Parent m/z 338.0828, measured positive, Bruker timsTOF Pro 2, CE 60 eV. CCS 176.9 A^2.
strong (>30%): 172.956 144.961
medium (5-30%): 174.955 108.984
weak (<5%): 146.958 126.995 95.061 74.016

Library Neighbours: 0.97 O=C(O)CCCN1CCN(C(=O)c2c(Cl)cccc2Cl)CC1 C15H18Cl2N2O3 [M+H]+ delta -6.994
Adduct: [M+H]+
Candidate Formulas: C11H14ClF2N5O3 (+0.6 ppm), C16H17Cl2N3O (+1.9 ppm), C16H12N5O2P (+7.9 ppm), C13H21Cl2N3OS (-8.1 ppm), C10H15F4NO7 (-8.7 ppm); 91 CHNOPSFCl formulas within 10 ppm
Formula: C16H17Cl2N3O
Precursor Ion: C16H18Cl2N3O+
Groups: amide; benzene ring; piperidine; pyrazole; aryl chloride
Smiles: Cn1cc(C2CCN(C(=O)c3c(Cl)cccc3Cl)CC2)cn1
Name: 1-(2,6-dichlorobenzoyl)-4-(1-methyl-1H-pyrazol-4-yl)piperidine
